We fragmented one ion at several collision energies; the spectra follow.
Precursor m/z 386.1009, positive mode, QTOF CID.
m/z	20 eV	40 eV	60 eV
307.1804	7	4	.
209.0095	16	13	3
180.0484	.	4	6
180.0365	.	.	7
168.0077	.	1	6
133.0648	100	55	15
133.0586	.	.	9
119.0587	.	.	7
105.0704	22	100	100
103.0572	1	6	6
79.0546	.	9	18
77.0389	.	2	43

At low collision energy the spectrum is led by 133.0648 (C9H9O+); at high energy, 105.0704 (C8H9+) takes over.
adduct	[M+H]+
fragments	133.0648 C9H9O+; 105.0704 C8H9+; 79.0546 C6H7+; 77.0389 C6H5+
formula	C18H16ClN5O3
smiles	COc1cc(-n2cnnn2)c(Cl)cc1C(=O)NC1CCOc2ccccc21
